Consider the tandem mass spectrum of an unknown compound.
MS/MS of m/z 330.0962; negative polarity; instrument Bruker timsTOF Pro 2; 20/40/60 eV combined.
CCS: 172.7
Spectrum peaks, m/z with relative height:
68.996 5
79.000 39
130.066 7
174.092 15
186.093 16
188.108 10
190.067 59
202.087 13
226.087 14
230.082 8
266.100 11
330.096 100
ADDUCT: [M-H]-
FORMULA: C15H16F3NO4
SMILES: CC(OCC(F)(F)F)C(=O)N1Cc2ccccc2CC1C(=O)O
